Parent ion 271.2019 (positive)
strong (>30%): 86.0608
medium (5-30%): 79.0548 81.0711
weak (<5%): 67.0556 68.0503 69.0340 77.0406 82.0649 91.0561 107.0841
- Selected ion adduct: [M+H]+
- Which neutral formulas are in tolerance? C14H26N2O3 (+1.0 ppm), C7H23FN8O2 (+6.7 ppm), C12H23FN6 (-8.1 ppm), C14H26F4 (-9.0 ppm)
- What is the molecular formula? C14H26N2O3
- Assign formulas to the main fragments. 86.0608 C4H8NO+, 81.0711 C6H9+, 79.0548 C6H7+, 67.0556 C5H7+
- Predicted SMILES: CCC1(CC)C(NC(=O)C2COCCN2)CC1OC
- Instrument: Bruker timsTOF Pro 2
- Which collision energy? 60 eV
- Collision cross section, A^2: 170.3
